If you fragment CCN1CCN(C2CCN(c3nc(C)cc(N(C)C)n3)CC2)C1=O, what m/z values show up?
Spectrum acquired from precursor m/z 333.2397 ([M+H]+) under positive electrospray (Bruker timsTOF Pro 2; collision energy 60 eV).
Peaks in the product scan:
| m/z (Th) | RA |
| :-: | :-: |
| 95.061 | 19 |
| 107.061 | 20 |
| 109.076 | 20 |
| 119.061 | 8 |
| 123.080 | 7 |
| 136.087 | 71 |
| 165.114 | 100 |
| 177.114 | 9 |
| 191.130 | 38 |
| 203.129 | 7 |
| 219.160 | 7 |
Collision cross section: 180.1
